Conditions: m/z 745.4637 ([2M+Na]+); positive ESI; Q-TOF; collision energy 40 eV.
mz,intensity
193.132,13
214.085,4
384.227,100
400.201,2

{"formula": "C20H31N3O3", "rdbe": "7", "smiles": "COc1ccc(C)cc1CCNC(=O)N1CCCC1CN1CCOCC1"}
